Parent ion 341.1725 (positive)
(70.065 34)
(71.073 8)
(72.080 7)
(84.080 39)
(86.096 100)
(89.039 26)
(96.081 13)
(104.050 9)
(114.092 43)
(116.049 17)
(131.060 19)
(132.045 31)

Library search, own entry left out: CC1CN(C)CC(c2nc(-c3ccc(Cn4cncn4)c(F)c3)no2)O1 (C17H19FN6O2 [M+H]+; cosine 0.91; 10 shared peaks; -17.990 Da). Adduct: [M+H]+. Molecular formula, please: C17H20N6O2. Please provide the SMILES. c1cc(-c2noc(C3CN(C)CC(C)O3)n2)ccc1Cn1cncn1. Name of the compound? (2R,6R)-2,4-dimethyl-6-(3-{4-[(1H-1,2,4-triazol-1-yl)methyl]phenyl}-1,2,4-oxadiazol-5-yl)morpholine. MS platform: Bruker timsTOF Pro 2. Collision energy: 60 eV. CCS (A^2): 199.3.
